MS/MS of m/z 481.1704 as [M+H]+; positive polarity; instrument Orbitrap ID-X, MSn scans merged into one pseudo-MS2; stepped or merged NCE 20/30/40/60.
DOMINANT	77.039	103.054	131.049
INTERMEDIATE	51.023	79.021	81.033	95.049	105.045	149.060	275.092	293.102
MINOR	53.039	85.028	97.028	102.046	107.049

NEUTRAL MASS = 480.1632
FORMULA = C23H28O11
FRAGMENTS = 131.049 C9H7O+, 103.054 C8H7+, 77.039 C6H5+
CLASS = Fatty Acyls / Fatty acyl glycosides
SMILES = C1(O)C=C(C(=O)OC)CC(OC2OC(COC(=O)C=Cc3ccccc3)C(O)C(O)C2O)C1O
